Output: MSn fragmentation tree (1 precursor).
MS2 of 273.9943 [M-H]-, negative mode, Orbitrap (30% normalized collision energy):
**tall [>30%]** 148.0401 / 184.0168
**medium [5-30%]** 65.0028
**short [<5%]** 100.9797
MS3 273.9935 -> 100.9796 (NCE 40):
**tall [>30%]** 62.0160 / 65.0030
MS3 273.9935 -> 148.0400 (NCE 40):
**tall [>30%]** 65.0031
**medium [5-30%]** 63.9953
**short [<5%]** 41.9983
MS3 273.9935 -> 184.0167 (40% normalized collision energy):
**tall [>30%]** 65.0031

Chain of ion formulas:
C10H9ClNO4S- -(C6H7NO3S)-> C4H2ClO-
C10H9ClNO4S- -(C2H3ClO2S)-> C8H6NO2-
C10H9ClNO4S- -(C2H2O2S)-> C8H7ClNO2-
{"formula": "C10H10ClNO4S", "smiles": "O=C(NC1(C(=O)O)CCSC1)c1ccc(Cl)o1"}
